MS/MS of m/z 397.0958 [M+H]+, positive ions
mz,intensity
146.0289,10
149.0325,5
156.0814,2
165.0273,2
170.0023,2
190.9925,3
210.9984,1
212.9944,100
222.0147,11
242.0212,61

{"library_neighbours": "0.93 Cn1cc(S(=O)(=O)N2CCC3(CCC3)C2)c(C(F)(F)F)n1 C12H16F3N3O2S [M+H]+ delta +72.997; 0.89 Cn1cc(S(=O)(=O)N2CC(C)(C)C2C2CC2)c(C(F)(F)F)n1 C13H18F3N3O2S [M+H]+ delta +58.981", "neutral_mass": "396.0868", "candidate_formulas": "C11H17F5N4O4S (-1.4 ppm), C20H22Cl2O4 (-2.5 ppm), C10H15F6N6O2P (-3.3 ppm), C17H15F3N4O2S (+4.4 ppm), C13H16ClF3N6O3 (-9.9 ppm); 208 CHNOPSFCl formulas within 10 ppm", "formula": "C17H15F3N4O2S", "precursor_ion": "C17H16F3N4O2S+", "smiles": "Cn1cc(S(=O)(=O)N2CC=C(c3ccc(C#N)cc3)CC2)c(C(F)(F)F)n1", "instrument": "Bruker timsTOF Pro 2", "collision_energy": "stepped 20/40/60 eV"}
